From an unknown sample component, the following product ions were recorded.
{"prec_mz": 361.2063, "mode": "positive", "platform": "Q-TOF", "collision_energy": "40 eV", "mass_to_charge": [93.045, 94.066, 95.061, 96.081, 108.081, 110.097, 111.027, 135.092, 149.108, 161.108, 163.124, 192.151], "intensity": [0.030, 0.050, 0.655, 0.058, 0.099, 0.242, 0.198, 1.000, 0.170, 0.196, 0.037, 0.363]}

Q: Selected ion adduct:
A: [M+H]+
Q: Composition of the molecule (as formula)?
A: C19H28N4OS
Q: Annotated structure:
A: CC(C(=O)N(C)CC1CCCN(C)C1c1cnn(C)c1)c1cccs1
